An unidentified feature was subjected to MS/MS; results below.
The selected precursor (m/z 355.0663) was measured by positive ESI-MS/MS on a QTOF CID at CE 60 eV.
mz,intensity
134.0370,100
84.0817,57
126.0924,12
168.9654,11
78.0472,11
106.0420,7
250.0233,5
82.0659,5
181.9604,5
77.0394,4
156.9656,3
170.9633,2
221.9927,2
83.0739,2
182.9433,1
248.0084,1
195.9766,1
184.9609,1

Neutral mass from [M+H]+: 355.0663 - 1.0073 = 354.0590 Da.
The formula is C15H19BrN2O3 (+3.2 ppm, RDBE 7).
Proposed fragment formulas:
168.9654 C7H6Br+, loss of C8H14N2O3
134.0370 C8H6O2+, loss of C7H14BrN2O
126.0924 C7H12NO+, loss of C8H8BrNO2
84.0817 C5H10N+, loss of C10H10BrNO3; tetrahydropyridinium (piperidine type)
78.0472 C6H6+, loss of C9H14BrN2O3
Assign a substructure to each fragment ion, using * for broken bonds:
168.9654 *C(*)c1cccc(Br)c1
134.0370 *c1cccc(C(*)C(=O)O)c1
126.0924 *CCCC(C*)NC(C)=O
84.0817 *C1CCCN(*)C1
Hence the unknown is CC(=O)NC1CCCN(C(C(=O)O)c2cccc(Br)c2)C1, corresponding to C15H19BrN2O3.
